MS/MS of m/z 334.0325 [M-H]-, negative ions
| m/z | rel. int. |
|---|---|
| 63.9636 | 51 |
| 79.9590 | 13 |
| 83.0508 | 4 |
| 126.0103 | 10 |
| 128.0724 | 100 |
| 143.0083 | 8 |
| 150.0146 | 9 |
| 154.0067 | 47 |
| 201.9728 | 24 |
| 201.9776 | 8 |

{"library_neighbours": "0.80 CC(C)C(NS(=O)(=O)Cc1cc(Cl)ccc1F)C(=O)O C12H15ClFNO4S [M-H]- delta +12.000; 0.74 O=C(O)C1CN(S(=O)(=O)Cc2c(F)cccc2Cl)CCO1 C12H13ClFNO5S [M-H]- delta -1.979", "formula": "C13H15ClFNO4S", "fragments": "201.9728 C7H5ClNO2S-; 143.0083 C7H5ClF-; 128.0724 C6H10NO2-; 79.9590 O3S-; 63.9636 O2S-", "rdbe": "6", "groups": "carboxylic acid, sulfonamide, benzene ring, piperidine, aryl fluoride, aryl chloride", "name": "(3R)-1-[(2-chloro-6-fluorophenyl)methanesulfonyl]piperidine-3-carboxylic acid", "smiles": "O=C(O)C1CCCN(S(=O)(=O)Cc2c(F)cccc2Cl)C1", "instrument": "Bruker timsTOF Pro 2", "collision_energy": "60 eV", "ccs": "170.8"}
